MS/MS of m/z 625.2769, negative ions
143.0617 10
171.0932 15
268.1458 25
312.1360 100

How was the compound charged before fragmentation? [2M-H]-. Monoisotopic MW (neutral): 313.1426. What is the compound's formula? C17H19N3O3. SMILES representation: c1ccc(-c2c(C(=O)N3CC(C)(C(=O)O)C3)cnn2CC)cc1. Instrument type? Bruker timsTOF Pro 2. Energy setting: 20/40/60 eV combined. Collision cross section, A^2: 243.5.
